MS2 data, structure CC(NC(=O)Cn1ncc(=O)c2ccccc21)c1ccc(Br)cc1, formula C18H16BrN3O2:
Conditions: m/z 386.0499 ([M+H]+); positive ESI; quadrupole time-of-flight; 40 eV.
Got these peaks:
104.0625; 8 "C8H8+" | 132.0448; 8 | 133.0760; 3 "C8H9N2+" | 147.0558; 100 "C8H7N2O+" |
160.0636; 2 "C9H8N2O+" | 161.0708; 4 "C9H9N2O+" | 182.9808; 20 "C8H8Br+" | 187.0498; 8 "C10H7N2O2+" |
204.0774; 17 "C10H10N3O2+" | 386.0510; 6 "C18H17BrN3O2+"
